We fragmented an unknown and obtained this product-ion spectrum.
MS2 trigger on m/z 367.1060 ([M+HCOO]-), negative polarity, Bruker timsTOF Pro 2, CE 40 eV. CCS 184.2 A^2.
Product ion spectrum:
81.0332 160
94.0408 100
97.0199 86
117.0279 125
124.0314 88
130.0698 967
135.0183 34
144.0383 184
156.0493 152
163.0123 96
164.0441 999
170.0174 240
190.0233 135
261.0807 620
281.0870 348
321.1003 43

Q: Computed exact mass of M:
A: 322.1075
Q: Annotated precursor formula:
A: C13H18F3N4O3S-
Q: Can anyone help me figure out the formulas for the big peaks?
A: 170.0174 C6H2F2N3O-; 164.0441 C5H5F3N3-; 144.0383 C5H4F2N3-; 130.0698 C6H12NS-; 81.0332 C5H5O-
Q: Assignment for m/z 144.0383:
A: C5H4F2N3-
Q: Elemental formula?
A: C12H17F3N4OS
Q: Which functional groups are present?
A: urea; thioether; pyrazole; trifluoromethyl
Q: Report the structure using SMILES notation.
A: CC1(CNC(=O)Nc2cnn(CC(F)(F)F)c2)CCCS1
Q: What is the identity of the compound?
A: 3-[(2-methylthiolan-2-yl)methyl]-1-[1-(2,2,2-trifluoroethyl)-1H-pyrazol-4-yl]urea
